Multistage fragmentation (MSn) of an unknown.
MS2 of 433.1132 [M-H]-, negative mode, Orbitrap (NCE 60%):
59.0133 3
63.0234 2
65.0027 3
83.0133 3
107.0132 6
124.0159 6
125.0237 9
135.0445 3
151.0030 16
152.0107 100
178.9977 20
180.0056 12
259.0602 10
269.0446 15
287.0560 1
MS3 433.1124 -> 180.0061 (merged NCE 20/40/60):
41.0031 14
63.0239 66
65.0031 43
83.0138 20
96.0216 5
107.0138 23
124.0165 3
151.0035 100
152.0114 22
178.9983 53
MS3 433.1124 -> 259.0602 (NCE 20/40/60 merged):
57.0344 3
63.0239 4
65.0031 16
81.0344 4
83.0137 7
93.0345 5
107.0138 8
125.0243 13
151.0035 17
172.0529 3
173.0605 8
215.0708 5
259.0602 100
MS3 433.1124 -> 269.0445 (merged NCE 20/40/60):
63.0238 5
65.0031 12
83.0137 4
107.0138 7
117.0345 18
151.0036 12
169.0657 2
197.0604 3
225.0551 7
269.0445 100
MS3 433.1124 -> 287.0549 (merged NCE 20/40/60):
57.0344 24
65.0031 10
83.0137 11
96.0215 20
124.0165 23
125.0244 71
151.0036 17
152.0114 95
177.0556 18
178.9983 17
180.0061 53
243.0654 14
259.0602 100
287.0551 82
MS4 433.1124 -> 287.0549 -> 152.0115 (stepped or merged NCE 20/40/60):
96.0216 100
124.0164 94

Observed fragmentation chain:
C21H21O10- -(C13H17O5)-> C8H4O5-
C21H21O10- -(C7H10O5)-> C14H11O5-
C21H21O10- -(C6H12O5)-> C15H9O5-
C21H21O10- -(C6H10O4)-> C15H11O6- -(C8H7O2)-> C7H4O4-
1. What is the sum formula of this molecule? C21H22O10
2. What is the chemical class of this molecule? Flavonoids / Flavonoid glycosides
3. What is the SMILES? CC1OC(OC2C(=O)c3c(O)cc(O)cc3OC2c2ccc(O)cc2)C(O)C(O)C1O
4. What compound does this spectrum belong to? Isoengeletin
